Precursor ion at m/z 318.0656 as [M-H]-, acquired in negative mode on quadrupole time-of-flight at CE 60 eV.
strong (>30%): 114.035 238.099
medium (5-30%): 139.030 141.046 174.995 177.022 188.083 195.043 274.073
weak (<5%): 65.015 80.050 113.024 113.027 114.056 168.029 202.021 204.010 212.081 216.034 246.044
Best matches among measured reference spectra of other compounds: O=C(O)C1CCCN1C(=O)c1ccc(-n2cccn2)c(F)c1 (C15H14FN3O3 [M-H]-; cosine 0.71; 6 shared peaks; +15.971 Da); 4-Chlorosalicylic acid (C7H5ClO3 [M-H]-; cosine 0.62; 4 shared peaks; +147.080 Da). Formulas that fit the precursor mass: C15H14ClN3O3 (+1.6 ppm), C13H13N5O3S (-3.2 ppm), C16H9N5O3 (+7.3 ppm); 69 CHNOPSFCl formulas within 10 ppm. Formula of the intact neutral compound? C15H14ClN3O3. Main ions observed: 274.073 C14H13ClN3O-; 238.099 C14H12N3O-; 212.081 C12H10N3O-; 177.022 C9H6ClN2-; 141.046 C9H5N2-; 139.030 C9H3N2-; 114.056 C5H8NO2-; 65.015 C3HN2-. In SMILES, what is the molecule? O=C(O)C1CCCN1C(=O)c1cc(-c2ccccc2Cl)[nH]n1.
